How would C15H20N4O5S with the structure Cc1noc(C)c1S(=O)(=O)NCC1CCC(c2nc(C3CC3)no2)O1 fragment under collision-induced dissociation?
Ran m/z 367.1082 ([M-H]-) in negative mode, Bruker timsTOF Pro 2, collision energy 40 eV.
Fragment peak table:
63.9614 5 O2S-
96.0452 6 C5H6NO-
125.0725 5 C6H9N2O-
126.0563 62
175.0183 18 C5H7N2O3S-
201.0339 11 C7H9N2O3S-
208.1097 100 C10H14N3O2-
367.1076 19 C15H19N4O5S-
Ion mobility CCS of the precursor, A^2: 185.0
